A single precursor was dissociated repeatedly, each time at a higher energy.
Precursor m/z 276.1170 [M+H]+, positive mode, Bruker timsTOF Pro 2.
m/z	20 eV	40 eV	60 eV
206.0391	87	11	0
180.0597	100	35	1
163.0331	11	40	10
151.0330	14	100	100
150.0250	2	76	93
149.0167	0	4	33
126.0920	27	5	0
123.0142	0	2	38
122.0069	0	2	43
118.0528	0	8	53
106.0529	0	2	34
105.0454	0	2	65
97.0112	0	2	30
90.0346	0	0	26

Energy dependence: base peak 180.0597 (C8H10N3S+) at low CE -> 151.0330 (C7H7N2S+) at high CE.
fragments: 206.0391 C9H8N3OS+, 180.0597 C8H10N3S+, 163.0331 C8H7N2S+, 151.0330 C7H7N2S+, 150.0250 C7H6N2S+, 149.0167 C7H5N2S+, 126.0920 C7H12NO+, 123.0142 C6H5NS+
formula: C14H17N3OS
smiles: c12sc(N)c(C#N)c1CCN(C(=O)C(C)C1CC1)C2
